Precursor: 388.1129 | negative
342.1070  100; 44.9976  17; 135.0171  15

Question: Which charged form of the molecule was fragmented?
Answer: [M+HCOO]-
Question: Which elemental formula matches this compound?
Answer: C15H16F3N3O3
Question: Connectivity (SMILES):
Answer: COc1cc(OC)cc(C(=O)NCCn2ccc(C(F)(F)F)n2)c1
Question: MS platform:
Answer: Orbitrap ID-X
Question: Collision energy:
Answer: NCE 15%
